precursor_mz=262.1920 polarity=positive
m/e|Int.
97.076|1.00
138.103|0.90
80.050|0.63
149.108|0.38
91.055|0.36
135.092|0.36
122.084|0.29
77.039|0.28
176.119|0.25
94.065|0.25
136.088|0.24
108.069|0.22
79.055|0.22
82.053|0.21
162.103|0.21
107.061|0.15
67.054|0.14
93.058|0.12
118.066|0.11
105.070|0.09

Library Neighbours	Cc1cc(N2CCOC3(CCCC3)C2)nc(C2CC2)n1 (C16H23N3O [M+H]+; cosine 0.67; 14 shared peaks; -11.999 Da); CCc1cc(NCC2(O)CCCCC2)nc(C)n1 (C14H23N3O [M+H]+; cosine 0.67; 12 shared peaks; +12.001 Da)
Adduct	[M+H]+
Candidate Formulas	C12H24FN3O2 (-2.0 ppm), C15H23N3O (+2.3 ppm), C13H28NO2P (-4.0 ppm), C14H28ClNO (-4.7 ppm), C8H20FN9 (+8.2 ppm)
Formula	C15H23N3O
Fragments	176.119 C10H14N3+, 138.103 C7H12N3+, 136.088 C7H10N3+, 135.092 C8H11N2+, 108.069 C6H8N2+, 94.065 C6H8N+, 91.055 C7H7+, 77.039 C6H5+
Groups	pyrimidine
Smiles	Cc1cc(N(C)C2C3CCOC3C2(C)C)nc(C)n1
Instrument	Bruker timsTOF Pro 2
Collision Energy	60 eV
Ccs	163.8
